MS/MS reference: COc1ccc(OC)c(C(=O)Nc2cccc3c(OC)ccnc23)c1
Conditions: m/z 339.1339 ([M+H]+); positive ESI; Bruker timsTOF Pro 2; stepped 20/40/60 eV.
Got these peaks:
165.0552 (100)[C9H9O3+]  339.1342 (22)[C19H19N2O4+]  122.0367 (15)[C7H6O2+]  77.0386 (13)[C6H5+]  150.0317 (9)  107.0494 (9)[C7H7O+]  107.0130 (6)  92.0259 (6)[C6H4O+]  321.1234 (5)[C19H17N2O3+]  291.0767 (5)[C17H11N2O3+]  109.0648 (4)[C7H9O+]  79.0180 (3)
CCS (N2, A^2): 178.1
